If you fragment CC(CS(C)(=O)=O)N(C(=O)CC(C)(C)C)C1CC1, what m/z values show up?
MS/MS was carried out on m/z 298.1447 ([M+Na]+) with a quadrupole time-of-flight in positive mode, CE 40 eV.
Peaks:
196.170(100)
140.108(99)
100.076(13)
98.097(18)
CCS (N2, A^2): 237.3
